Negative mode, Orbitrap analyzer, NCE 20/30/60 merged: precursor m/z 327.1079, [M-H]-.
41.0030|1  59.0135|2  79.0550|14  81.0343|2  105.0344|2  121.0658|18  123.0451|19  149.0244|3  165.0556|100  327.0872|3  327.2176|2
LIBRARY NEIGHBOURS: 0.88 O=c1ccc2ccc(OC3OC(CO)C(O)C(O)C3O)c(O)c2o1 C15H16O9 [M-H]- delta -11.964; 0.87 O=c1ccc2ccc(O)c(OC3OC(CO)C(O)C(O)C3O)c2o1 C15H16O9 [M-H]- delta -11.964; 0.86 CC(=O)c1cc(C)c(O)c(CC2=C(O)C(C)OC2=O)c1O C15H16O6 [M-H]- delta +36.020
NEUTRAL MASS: 328.1158
FORMULA: C15H20O8
NEUTRAL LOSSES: C6H10O5 (an anhydrohexose) to 165.0556
CLASS: Organooxygen compounds / Carbohydrates and carbohydrate conjugates
SMILES: CC(=O)c1c(C)cc(OC2OC(CO)C(O)C(O)C2O)cc1O
